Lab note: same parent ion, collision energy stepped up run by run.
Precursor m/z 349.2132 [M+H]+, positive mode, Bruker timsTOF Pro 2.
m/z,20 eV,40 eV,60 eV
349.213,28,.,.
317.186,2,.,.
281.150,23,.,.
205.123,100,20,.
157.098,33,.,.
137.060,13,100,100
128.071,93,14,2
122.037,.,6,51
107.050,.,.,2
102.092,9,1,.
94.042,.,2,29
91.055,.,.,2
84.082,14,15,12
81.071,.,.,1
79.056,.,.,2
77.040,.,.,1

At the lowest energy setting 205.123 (C13H17O2+) is the base peak; at the highest, 137.060 (C8H9O2+) is.
Fragments: 281.150 C14H21N2O4+, 205.123 C13H17O2+, 157.098 C7H13N2O2+, 137.060 C8H9O2+, 128.071 C6H10NO2+, 122.037 C7H6O2+, 94.042 C6H6O+, 84.082 C5H10N+
Formula: C19H28N2O4
Smiles: COc1ccc(CNC(=O)N2CCCC(O)C2)cc1OC1CCCC1
Name: N-{[3-(cyclopentyloxy)-4-methoxyphenyl]methyl}-3-hydroxypiperidine-1-carboxamide
